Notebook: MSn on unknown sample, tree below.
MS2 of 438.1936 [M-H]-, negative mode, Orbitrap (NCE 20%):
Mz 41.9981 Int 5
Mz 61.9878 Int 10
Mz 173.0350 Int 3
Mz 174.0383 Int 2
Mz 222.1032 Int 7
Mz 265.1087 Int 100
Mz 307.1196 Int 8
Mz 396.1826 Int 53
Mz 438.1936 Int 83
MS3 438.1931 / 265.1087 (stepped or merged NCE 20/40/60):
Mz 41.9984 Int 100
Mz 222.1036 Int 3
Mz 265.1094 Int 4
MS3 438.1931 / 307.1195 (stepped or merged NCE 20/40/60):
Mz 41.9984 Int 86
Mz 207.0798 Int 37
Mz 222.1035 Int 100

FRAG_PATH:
C26H24N5O2-, minus C11H11NO gives C15H13N4O-
1. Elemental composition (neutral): C26H25N5O2
2. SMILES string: c1ccccc1-c1cc(C(=O)NC2CCN(C(C)=O)c3ccccc32)c2c(C)nn(C)c2n1
